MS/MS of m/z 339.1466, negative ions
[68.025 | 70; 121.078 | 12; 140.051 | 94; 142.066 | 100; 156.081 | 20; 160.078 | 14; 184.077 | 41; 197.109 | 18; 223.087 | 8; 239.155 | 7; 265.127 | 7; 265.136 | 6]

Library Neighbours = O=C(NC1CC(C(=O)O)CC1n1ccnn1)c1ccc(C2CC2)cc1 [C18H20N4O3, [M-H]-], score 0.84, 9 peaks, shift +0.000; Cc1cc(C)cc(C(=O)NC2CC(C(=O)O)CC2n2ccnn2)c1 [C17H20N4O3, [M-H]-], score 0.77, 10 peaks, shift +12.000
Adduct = [M-H]-
Candidate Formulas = C18H20N4O3 (+1.0 ppm), C12H26Cl2N6O (-1.9 ppm), C15H27ClF2N2S (-3.8 ppm), C12H21N8O2P (+4.0 ppm); 51 CHNOPSFCl formulas within 10 ppm
Formula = C18H20N4O3
Rdbe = 11
Groups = carboxylic acid; amide; benzene ring
Smiles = O=C(NC1CC(C(=O)O)CC1n1ccnn1)c1ccc2c(c1)CCC2
Instrument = Bruker timsTOF Pro 2
Collision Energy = 60 eV
Ccs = 186.6
